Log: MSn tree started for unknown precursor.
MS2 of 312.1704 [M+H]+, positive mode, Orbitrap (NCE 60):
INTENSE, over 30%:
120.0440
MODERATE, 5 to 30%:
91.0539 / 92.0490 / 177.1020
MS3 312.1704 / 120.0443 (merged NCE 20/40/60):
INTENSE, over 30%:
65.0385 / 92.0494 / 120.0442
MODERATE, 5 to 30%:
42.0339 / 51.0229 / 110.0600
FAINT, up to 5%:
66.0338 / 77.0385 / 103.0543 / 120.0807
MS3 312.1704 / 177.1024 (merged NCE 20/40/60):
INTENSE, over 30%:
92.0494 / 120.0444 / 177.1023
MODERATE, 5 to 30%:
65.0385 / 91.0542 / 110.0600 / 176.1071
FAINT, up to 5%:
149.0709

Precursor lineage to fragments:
C18H22N3O2+, minus C11H16N2O gives C7H6NO+
C18H22N3O2+, minus C8H9NO gives C10H13N2O+
1. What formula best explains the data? C18H21N3O2
2. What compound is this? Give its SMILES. n1cc(C(=O)NCCCNC(=O)Cc2ccccc2)ccc1C
3. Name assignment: 6-Methyl-N-(3-phenylacetylamino-propyl)-nicotinamide
